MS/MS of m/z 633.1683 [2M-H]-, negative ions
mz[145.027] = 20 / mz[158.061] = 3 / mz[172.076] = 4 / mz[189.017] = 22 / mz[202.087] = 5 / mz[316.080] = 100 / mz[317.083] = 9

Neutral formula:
C14H14F3NO4
Substructures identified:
carboxylic acid; amide; benzene ring; morpholine; trifluoromethyl
Annotated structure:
O=C(O)CC1CN(C(=O)c2ccccc2C(F)(F)F)CCO1
MS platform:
Bruker timsTOF Pro 2
CE:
20/40/60 eV combined
Collision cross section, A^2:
225.7
